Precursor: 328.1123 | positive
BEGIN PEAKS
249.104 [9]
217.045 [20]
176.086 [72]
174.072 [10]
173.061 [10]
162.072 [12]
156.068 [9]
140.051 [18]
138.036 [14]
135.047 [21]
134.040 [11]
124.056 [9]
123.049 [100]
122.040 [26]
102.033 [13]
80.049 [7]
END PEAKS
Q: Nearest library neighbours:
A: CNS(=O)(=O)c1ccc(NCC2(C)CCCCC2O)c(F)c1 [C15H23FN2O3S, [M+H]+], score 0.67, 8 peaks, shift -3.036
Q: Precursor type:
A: [M+H]+
Q: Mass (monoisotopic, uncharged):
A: 327.1053
Q: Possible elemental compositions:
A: C14H18FN3O3S (-0.8 ppm), C10H20ClFN5O2P (+7.1 ppm), C17H14FN3O3 (+9.5 ppm); 58 CHNOPSFCl formulas within 10 ppm
Q: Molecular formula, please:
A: C14H18FN3O3S
Q: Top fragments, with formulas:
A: 217.045 C8H10FN2O2S+; 176.086 C11H11FN+; 162.072 C10H9FN+; 122.040 C7H5FN+; 102.033 C7H4N+
Q: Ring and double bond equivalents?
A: 7
Q: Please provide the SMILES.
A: CNS(=O)(=O)c1ccc(N2CCC3(CNC(=O)C3)C2)c(F)c1
Q: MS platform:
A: Bruker timsTOF Pro 2
Q: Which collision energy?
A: 60 eV
Q: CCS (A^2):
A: 184.8
